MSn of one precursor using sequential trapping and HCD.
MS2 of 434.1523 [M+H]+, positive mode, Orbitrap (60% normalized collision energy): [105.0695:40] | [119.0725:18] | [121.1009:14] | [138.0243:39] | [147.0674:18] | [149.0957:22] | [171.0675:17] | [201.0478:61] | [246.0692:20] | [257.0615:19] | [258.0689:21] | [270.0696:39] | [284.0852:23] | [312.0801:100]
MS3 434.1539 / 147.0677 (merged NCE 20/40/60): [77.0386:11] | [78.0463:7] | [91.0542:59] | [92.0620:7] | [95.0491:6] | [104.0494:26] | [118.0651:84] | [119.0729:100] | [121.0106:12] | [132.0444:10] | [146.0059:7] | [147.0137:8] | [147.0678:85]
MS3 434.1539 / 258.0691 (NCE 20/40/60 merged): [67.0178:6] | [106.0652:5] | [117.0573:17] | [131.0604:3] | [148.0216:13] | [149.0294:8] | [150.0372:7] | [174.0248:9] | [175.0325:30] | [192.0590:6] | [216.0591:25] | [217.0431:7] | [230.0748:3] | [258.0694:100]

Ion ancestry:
C24H24N3O3S+, minus C15H15N2O2S gives C9H9NO+
C24H24N3O3S+, minus C11H12O2 gives C13H12N3OS+
Question: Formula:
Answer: C24H23N3O3S
Question: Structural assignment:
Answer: Cc1ccc(C)c(OC(C)C(=O)Nc2ccc(-c3csc4nc(C)cc(=O)n34)cc2)c1
